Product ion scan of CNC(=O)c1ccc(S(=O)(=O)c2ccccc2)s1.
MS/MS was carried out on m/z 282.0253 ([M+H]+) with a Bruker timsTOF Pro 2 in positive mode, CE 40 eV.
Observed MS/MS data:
70.995;6% 77.039;84%(C6H5+) 84.004;13%(C4H4S+) 97.012;100%(C5H5S+) 125.006;94%(C6H5OS+)
146.957;23%(C4H3O2S2+) 250.984;18%(C11H7O3S2+)
CCS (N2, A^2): 165.5
